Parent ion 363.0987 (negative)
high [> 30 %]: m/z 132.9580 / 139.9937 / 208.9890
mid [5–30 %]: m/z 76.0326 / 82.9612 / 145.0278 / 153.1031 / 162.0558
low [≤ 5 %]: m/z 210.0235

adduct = [M-H]-
neutral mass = 364.1068
formula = C15H19F3N2O3S
fragments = 208.9890 C7H4F3O2S-; 139.9937 C6H4O2S-; 132.9580 CF3O2S-
smiles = N1(C(=O)c2ccc(S(=O)(=O)C(F)(F)F)cc2)CCCCC1C(C)N
instrument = Bruker timsTOF Pro 2
collision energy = 40 eV
ccs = 183.1
